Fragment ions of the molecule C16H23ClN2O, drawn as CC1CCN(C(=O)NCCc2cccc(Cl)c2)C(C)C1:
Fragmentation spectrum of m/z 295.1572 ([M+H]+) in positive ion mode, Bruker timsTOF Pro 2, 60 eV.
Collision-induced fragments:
MAJOR at m/z 77.039 [C6H5+]	103.055 [C8H7+].
MODERATE at m/z 69.070 [C5H9+]	84.081 [C5H10N+]	98.097 [C6H12N+]	102.047 [C8H6+]	112.112 [C7H14N+]	114.128 [C7H16N+]	139.031 [C8H8Cl+].
MINOR at m/z 67.054 [C5H7+]	78.046 [C6H6+]	95.086 [C7H11+]	97.102 [C7H13+].
